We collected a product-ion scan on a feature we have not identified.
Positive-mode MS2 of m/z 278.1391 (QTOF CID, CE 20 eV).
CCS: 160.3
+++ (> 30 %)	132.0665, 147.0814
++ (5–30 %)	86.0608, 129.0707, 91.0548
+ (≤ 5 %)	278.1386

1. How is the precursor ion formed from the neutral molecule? [M+H]+
2. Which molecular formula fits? C15H19NO4
3. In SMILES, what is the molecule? O=C(O)C1COCCN1C(=O)CCCc1ccccc1
4. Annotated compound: 4-(4-phenylbutanoyl)morpholine-3-carboxylic acid
